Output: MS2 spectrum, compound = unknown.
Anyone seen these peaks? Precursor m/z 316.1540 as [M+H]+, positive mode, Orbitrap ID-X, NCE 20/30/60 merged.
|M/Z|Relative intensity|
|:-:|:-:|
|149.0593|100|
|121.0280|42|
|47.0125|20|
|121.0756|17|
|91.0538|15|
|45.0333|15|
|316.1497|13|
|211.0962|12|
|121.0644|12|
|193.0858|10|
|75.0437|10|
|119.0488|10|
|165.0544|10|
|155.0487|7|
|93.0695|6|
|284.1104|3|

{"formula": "C18H21NO4", "rdbe": "9", "groups": "amide, methoxy, benzene ring, furan", "smiles": "c1cc(OC)ccc1C1(CNC(=O)c2ccco2)CCOCC1"}
